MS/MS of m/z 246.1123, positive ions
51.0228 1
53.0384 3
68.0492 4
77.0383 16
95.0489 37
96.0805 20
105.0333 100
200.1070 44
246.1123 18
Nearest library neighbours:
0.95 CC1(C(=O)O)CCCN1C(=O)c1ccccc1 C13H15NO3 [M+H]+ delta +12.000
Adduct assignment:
[M+H]+
Neutral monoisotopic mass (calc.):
245.1052
Candidate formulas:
C14H15NO3 (-0.7 ppm), C9H16ClN5O (+2.8 ppm), C7H15N7OS (-3.5 ppm); 8 CHNOPSFCl formulas within 5 ppm
Which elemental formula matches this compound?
C14H15NO3
What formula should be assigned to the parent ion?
C14H16NO3+
Please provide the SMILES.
O=C(O)C1C2CCC(C2)N1C(=O)c1ccccc1
Instrument:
Orbitrap ID-X
Which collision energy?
NCE 20/30/60 merged
